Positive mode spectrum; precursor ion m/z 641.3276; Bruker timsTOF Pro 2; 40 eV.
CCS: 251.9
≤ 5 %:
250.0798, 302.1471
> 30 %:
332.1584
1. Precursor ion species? [2M+Na]+
2. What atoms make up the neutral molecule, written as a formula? C15H23N3O4
3. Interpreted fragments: 332.1584 C15H23N3NaO4+; 250.0798 C9H13N3NaO4+
4. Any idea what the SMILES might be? Cc1c(NC(=O)C2(O)COC2)c(=O)n(C2CCCCC2)n1C
